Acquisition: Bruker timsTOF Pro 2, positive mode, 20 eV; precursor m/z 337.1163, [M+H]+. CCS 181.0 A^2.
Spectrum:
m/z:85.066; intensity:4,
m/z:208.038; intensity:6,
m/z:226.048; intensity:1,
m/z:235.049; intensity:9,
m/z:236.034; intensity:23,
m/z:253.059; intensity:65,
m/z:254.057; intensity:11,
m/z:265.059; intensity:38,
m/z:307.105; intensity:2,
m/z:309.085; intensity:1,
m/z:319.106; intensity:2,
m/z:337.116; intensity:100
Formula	C17H15F3N2O2
Smiles	c1(-c2ccc(F)c(F)c2F)ccc(C(=O)NC2CCOCC2)nc1
